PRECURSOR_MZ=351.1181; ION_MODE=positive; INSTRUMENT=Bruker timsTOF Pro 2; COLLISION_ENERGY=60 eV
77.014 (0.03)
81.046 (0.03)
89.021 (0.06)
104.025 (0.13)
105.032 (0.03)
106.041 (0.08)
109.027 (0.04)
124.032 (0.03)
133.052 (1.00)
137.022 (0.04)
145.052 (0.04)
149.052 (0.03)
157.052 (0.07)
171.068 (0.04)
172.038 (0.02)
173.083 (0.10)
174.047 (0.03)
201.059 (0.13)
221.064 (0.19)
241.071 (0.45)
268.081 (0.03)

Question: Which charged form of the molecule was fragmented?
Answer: [M+H]+
Question: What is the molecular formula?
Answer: C15H13F3N6O
Question: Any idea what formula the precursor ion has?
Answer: C15H14F3N6O+
Question: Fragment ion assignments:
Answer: 241.071 C10H8F3N4+; 109.027 C4H4F3+; 89.021 C4H3F2+
Question: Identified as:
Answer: 4-[3-(3-cyclopropyl-1,2,4-oxadiazol-5-yl)-3-(trifluoromethyl)pyrrolidin-1-yl]pyrimidine-2-carbonitrile
Question: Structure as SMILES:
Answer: N#Cc1nccc(N2CCC(c3nc(C4CC4)no3)(C(F)(F)F)C2)n1
